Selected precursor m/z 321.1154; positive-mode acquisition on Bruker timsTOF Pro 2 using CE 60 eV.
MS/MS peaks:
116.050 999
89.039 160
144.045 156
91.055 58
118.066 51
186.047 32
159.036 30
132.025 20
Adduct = [M+H]+
Neutral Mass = 320.1073
Formula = C18H13FN4O
Rdbe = 14
Smiles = O=C(Nc1c[nH]nc1-c1ccccc1F)c1ccc2[nH]ccc2c1
Name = N-[3-(2-fluorophenyl)-1H-pyrazol-4-yl]-1H-indole-5-carboxamide
